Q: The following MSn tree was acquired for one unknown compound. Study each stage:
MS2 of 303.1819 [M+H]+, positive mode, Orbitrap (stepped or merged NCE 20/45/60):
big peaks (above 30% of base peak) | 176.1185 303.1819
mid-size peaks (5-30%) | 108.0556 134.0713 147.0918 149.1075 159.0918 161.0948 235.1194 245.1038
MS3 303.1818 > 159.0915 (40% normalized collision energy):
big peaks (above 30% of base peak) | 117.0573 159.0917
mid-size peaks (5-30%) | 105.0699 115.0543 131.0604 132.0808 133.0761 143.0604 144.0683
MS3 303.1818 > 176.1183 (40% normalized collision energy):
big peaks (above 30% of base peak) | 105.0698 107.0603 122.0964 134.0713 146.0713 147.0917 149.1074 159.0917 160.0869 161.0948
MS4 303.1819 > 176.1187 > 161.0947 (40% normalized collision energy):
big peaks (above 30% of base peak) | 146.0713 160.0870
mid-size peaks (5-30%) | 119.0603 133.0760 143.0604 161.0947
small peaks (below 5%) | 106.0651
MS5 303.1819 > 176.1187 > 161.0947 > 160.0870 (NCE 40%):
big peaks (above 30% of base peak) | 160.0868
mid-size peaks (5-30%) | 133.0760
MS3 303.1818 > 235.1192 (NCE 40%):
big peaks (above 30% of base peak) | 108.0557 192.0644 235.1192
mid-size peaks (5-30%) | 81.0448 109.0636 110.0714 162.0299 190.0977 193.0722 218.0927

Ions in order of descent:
C16H23N4O2+ -(C6H12N2O2)-> C10H11N2+
C16H23N4O2+ -(C6H9NO2)-> C10H14N3+ -(CH3)-> C9H11N3+ -(H)-> C9H10N3+
C16H23N4O2+ -(C5H8)-> C11H15N4O2+
1. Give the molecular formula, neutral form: C16H22N4O2
2. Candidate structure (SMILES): C=CC(C)(C)c1[nH]cnc1C=C1NC(=O)C(C(C)C)NC1=O
3. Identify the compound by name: Aurantiamine
4. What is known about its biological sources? Penicillium neoechinulatum, Penicillium canescens, Penicillium aurantiogriseum
